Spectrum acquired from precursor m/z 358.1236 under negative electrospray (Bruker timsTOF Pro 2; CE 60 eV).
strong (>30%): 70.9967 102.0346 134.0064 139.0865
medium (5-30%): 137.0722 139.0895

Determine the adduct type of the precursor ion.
[M-H]-
Predicted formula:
C18H21N3O3S
Annotation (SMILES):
c1(C(=O)O)cccc(-c2nc(CN3CCNC(=O)C3C(C)C)cs2)c1
